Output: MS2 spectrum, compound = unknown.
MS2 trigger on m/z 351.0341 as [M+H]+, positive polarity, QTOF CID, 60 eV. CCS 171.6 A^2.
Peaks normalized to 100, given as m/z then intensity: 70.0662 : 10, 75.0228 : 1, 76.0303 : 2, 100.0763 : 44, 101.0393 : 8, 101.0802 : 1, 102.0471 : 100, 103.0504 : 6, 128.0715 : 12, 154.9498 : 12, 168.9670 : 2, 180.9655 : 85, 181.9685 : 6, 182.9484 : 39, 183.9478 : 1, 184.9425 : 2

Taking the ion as [M+H]+, the neutral mass is 351.0341 - 1.0073 = 350.0268 Da.
Elemental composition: C15H15BrN2O3, +0.6 ppm, RDBE 9.
Subformula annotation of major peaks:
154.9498 C6H4Br+, loss of C9H12N2O3
128.0715 C6H10NO2+, loss of C9H6BrNO
100.0763 C5H10NO+, loss of C10H6BrNO2
70.0662 C4H8N+, loss of C11H8BrNO3; pyrrolinium (proline/pyrrolidine immonium)
Assign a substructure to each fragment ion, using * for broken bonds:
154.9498 *c1ccccc1Br
128.0715 *CN1CCCC1C(=O)O
100.0763 *C(=O)C1CCCN1*
70.0662 *C1CCCN1*
Note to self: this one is O=C(O)C1CCCN1Cc1ncc(-c2ccccc2Br)o1, C15H15BrN2O3.
